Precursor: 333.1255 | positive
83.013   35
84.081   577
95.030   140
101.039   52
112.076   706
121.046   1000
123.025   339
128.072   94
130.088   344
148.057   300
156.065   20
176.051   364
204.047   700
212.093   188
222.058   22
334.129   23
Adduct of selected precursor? [M+H]+
Monoisotopic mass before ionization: 332.1172
Formula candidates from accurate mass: C17H17FN2O4 (+3.0 ppm), C18H18F2N2S (+7.1 ppm), C14H17N6O2P (+9.5 ppm); 74 CHNOPSFCl formulas within 10 ppm
Which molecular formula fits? C17H17FN2O4
Telltale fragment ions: 84.081 = tetrahydropyridinium (piperidine type)
What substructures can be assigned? carboxylic acid, amide, benzene ring, piperidine, aryl fluoride
Which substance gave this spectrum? (3S)-1-{2-[2-(4-fluorophenyl)-1,3-oxazol-4-yl]acetyl}piperidine-3-carboxylic acid
Candidate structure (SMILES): O=C(O)C1CCCN(C(=O)Cc2coc(-c3ccc(F)cc3)n2)C1
Instrument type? Bruker timsTOF Pro 2
Energy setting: 40 eV
Collision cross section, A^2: 175.9
